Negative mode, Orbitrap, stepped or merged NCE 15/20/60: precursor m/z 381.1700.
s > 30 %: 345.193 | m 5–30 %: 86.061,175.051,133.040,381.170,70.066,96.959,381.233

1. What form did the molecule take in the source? [M+Cl]-
2. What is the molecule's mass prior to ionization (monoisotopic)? 346.2005
3. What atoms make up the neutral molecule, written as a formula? C18H26N4O3
4. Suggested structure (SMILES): CC(=O)Nc1cccc(NC(=O)N2CCCN(C(=O)C(C)C)CC2)c1
